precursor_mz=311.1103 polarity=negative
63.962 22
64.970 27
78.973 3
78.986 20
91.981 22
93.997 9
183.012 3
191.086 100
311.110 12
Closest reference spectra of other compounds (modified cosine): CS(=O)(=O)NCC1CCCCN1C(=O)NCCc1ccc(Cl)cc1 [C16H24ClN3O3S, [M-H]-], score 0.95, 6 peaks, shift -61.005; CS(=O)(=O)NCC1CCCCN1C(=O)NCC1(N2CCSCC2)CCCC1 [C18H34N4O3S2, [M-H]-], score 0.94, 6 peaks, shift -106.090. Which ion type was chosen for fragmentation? [M-H]-. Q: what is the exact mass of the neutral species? 312.1177. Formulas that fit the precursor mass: C11H24N2O4S2 (-0.6 ppm), C12H23ClFN2O2P (+1.9 ppm), C10H22FN4O2PS (-3.0 ppm), C11H19ClF2N4O2 (+3.6 ppm); 22 CHNOPSFCl formulas within 5 ppm. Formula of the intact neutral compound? C11H24N2O4S2. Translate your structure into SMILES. CCCCS(=O)(=O)N1CCCCC1CNS(C)(=O)=O. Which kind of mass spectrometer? Orbitrap ID-X, MSn scans merged into one pseudo-MS2. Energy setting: merged NCE 20/30/40/45/60.
